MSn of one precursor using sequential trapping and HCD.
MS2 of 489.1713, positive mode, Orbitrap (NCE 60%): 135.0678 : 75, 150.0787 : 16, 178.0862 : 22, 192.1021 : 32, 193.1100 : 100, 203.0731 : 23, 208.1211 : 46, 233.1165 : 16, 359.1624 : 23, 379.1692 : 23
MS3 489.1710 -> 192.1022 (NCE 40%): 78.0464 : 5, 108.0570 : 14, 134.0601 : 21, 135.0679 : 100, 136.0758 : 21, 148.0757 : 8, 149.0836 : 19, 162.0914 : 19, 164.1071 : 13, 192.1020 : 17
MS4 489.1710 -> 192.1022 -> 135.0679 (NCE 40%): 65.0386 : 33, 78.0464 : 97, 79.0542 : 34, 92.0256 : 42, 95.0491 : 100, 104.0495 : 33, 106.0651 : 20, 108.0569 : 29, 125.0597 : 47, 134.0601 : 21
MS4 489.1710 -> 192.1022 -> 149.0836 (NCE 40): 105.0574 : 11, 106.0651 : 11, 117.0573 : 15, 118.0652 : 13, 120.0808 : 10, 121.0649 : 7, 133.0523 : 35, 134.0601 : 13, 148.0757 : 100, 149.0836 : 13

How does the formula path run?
C22H26FN6O4S+ -(C11H12FN5O2S)-> C11H14NO2+ -(C3H5O)-> C8H9NO+
C22H26FN6O4S+ -(C11H12FN5O2S)-> C11H14NO2+ -(C2H3O)-> C9H11NO+
What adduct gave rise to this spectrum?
[M+H]+
Formula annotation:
C22H25FN6O4S
Give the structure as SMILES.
COc1cc(N2CCOCC2)ccc1Nc1ncc(F)c(Nc2ccccc2NS(C)(=O)=O)n1
